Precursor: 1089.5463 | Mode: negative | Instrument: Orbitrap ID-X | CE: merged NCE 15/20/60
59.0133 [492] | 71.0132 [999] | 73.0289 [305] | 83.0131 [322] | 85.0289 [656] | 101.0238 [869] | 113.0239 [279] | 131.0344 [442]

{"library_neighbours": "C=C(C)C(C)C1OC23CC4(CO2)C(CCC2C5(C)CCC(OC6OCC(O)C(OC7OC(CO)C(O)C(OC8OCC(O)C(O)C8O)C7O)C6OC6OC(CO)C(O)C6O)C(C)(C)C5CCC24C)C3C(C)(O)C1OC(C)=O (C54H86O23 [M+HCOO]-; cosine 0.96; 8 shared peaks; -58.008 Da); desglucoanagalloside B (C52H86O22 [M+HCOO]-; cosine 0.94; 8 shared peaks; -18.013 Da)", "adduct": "[M+HCOO]-", "formula": "C52H84O21", "diagnostic_ions": "113.0239 = hexuronic-acid or hexose ring fragment, 59.0133 = acetate or sugar cross-ring ion", "smiles": "CC(C)=CC1CC(C)(O)C2C3CCC4C5(C)CCC(OC6OCC(O)C(OC7OC(CO)C(O)C(O)C7OC7OCC(O)C(O)C7O)C6OC6OC(C)C(O)C(O)C6O)C(C)(C)C5CCC4(C)C34COC2(C4)O1", "name": "Jujuboside B"}
